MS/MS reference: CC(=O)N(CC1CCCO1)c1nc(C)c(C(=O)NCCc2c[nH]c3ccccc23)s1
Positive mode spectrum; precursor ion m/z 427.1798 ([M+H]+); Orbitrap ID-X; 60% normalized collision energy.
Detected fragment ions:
225.0692 [1000]; 141.0114 [642]; 85.0644 [287]; 130.0648 [243]; 131.0682 [149]; 144.0804 [142]; 67.0538 [123]; 43.0176 [53]; 153.0115 [48]; 57.0695 [46]; 159.0224 [34]; 207.0584 [25]; 183.0222 [24]; 86.0836 [21]
